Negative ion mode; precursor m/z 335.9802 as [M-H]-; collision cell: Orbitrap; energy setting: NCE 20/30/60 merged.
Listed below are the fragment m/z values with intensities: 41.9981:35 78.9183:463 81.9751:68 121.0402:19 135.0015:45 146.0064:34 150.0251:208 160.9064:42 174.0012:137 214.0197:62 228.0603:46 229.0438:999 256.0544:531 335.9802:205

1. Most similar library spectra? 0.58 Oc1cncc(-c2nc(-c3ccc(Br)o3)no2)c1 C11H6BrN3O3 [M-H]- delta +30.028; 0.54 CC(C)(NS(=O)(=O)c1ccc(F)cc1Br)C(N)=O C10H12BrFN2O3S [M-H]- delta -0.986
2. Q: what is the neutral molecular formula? C13H12BrN3OS
3. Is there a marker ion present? 78.9183 = bromide; 41.9981 = cyanate
4. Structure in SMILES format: CCC(=NNC(=O)c1cccnc1)c1ccc(Br)s1
